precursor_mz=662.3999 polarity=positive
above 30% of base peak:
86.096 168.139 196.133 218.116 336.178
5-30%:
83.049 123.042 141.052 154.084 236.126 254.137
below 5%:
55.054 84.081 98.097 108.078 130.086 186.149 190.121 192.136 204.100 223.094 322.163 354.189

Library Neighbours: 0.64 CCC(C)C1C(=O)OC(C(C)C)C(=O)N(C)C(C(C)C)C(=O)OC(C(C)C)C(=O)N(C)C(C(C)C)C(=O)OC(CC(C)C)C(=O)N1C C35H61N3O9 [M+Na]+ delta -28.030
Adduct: [M+Na]+
Neutral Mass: 639.4095
Formula: C33H57N3O9
Rdbe: 7
Name: Enniatin B
Smiles: CC(C)C1OC(=O)C(C(C)C)N(C)C(=O)C(C(C)C)OC(=O)C(C(C)C)N(C)C(=O)C(C(C)C)OC(=O)C(C(C)C)N(C)C1=O
Main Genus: Fusarium
Instrument: Orbitrap ID-X
Collision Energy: NCE 60
